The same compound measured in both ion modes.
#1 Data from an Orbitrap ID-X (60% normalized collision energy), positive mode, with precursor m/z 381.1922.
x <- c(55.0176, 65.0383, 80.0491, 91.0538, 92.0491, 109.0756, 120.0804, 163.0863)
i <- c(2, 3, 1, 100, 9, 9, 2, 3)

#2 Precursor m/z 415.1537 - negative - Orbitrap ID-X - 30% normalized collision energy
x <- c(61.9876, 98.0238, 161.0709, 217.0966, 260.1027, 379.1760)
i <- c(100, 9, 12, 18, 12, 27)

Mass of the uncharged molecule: 380.1849 from 381.1922 as [M+H]+, 380.1843 from 415.1537 as [M+Cl]-.
1. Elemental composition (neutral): C21H24N4O3
2. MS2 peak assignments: from the [M+H]+ precursor, 163.0863 C9H11N2O+; 109.0756 C6H9N2+; 92.0491 C6H6N+; 91.0538 C7H7+
3. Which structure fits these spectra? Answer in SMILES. c1ccccc1CN1CC(C(=O)NCCC(=O)NCc2cccnc2)CC1=O
4. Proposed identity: 3-[(1-benzyl-5-oxopyrrolidin-3-yl)formamido]-N-[(pyridin-3-yl)methyl]propanamide
